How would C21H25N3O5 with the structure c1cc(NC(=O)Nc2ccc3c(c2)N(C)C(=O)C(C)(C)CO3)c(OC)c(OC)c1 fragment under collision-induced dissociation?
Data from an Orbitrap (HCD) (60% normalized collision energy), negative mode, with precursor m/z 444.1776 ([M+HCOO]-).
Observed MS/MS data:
44.9977 9
122.0245 37
137.0480 100
148.0276 30
152.0715 4
203.0827 3
204.0905 35
